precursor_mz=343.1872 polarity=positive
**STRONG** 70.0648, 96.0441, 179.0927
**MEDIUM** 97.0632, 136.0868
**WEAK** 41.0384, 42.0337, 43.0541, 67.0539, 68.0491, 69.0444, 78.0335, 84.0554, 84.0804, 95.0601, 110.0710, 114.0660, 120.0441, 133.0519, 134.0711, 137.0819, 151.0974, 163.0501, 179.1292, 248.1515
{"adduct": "[M+H]+", "candidate_formulas": "C17H30N2OS2 (-0.1 ppm), C17H22N6O2 (-1.5 ppm), C16H26N2O6 (+2.4 ppm), C11H27ClN6O4 (+4.9 ppm); 25 CHNOPSFCl formulas within 5 ppm", "formula": "C17H22N6O2", "diagnostic_ions": "70.0648 = pyrrolinium (proline/pyrrolidine immonium)", "smiles": "Cc1nc2n(n1)CC(NC(=O)N1CCC(Oc3ccncc3)C1)CC2", "instrument": "Orbitrap ID-X", "collision_energy": "NCE 60"}
